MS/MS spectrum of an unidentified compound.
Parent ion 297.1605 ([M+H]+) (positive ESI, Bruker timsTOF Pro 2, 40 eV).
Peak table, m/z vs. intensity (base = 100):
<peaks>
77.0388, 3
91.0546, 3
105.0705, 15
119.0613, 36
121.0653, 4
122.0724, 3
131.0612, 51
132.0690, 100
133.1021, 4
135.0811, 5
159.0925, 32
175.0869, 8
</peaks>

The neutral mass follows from [M+H]+ as 297.1605 - 1.0073 = 296.1532 Da.
Mass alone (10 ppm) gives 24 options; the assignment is C18H20N2O2, error +2.5 ppm, RDBE 10.
Main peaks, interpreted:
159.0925 C10H11N2+, loss of C8H10O2
132.0690 C8H8N2+, loss of C10H13O2
131.0612 C8H7N2+, loss of C10H14O2
119.0613 C7H7N2+, loss of C11H14O2
105.0705 C8H9+, loss of C10H12N2O2
These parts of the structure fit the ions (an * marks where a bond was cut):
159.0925 *CC(*)Cn1cnc2ccccc21
132.0690 *Cn1cnc2ccccc21
131.0612 *Cn1cnc2ccccc21
119.0613 *n1cnc2ccccc21
Pretty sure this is c1c(C)ccc(C)c1OCC(O)Cn1cnc2ccccc21 - formula checks out as C18H20N2O2.
